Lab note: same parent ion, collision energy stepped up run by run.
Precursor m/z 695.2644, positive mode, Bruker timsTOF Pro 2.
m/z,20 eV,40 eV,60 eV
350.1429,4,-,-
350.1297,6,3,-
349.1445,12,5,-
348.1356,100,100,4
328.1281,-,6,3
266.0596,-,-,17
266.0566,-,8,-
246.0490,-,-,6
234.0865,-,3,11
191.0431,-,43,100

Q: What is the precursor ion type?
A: [2M+H]+
Q: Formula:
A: C15H20F3N3OS
Q: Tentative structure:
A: n1c(C(F)(F)F)c(C(=O)N2CCSC3CCCCC32)cn1CC
